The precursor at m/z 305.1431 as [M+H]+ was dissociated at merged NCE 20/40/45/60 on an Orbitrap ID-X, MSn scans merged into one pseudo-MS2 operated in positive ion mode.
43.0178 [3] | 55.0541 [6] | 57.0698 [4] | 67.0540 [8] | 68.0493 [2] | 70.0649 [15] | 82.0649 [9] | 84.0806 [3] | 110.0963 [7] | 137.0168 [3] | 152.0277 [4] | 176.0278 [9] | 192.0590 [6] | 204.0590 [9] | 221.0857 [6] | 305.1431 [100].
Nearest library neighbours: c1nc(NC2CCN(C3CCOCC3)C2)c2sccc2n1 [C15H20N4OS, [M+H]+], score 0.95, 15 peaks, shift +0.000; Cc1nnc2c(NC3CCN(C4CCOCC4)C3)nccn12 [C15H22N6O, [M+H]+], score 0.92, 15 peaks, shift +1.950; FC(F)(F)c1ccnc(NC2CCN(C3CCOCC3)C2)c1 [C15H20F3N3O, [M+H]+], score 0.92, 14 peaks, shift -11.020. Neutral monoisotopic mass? 304.1358. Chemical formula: C15H20N4OS. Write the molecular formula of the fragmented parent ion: C15H21N4OS+. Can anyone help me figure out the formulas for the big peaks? 204.0590 C10H10N3S+; 176.0278 C8H6N3S+; 82.0649 C5H8N+; 70.0649 C4H8N+; 67.0540 C5H7+. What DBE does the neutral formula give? 8. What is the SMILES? c1cc2sc(NC3CCN(C4CCOCC4)C3)nc2cn1.
